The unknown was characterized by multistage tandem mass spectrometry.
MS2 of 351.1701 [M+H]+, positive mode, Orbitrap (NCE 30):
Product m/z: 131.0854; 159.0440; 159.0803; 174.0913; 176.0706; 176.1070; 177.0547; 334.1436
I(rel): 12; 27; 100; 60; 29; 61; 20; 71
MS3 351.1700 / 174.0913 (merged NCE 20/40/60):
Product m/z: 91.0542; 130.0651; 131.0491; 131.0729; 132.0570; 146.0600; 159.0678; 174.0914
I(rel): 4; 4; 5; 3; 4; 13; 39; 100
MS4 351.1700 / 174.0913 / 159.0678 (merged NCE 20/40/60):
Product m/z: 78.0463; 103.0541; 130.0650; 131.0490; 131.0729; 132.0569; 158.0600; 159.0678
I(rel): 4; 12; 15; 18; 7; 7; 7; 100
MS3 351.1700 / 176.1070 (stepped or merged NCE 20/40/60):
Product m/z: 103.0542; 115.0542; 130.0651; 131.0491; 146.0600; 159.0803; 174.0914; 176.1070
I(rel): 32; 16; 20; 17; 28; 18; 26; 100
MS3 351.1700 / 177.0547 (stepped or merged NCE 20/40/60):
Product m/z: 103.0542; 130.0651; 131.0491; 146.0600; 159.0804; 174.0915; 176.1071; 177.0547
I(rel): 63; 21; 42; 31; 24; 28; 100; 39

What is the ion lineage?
C21H23N2O3+, minus C10H11NO2 gives C11H12NO+, minus CH3 gives C10H9NO+
C21H23N2O3+, minus C10H9NO2 gives C11H14NO+
formula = C21H22N2O3
smiles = NC(=O)c1ccccc1CCC(=O)N1Cc2ccc(O)cc2C2(CC2)C1
